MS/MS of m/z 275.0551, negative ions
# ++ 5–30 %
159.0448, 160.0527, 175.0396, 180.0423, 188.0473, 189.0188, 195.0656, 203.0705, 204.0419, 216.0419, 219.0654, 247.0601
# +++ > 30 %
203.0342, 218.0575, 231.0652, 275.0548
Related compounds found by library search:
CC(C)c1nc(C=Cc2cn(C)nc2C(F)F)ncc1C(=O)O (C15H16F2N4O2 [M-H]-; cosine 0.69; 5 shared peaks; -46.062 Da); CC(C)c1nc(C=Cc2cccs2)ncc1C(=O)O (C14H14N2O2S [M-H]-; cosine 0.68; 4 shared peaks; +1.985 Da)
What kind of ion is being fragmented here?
[M-H]-
Determine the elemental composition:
C14H12O6
Which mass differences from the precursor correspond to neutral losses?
CO2 (carbon dioxide) to 231.0652
Name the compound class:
Organoheterocyclic compounds > Benzofurans > Benzofuranones
Structure, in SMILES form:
COc1cc(O)c2c(c1)C1(OC2=O)C(C)=CC(=O)C1O
What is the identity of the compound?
Talaroflavone
Occurs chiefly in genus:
Alternaria
Instrument:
Orbitrap ID-X
Which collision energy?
merged NCE 20/30/60
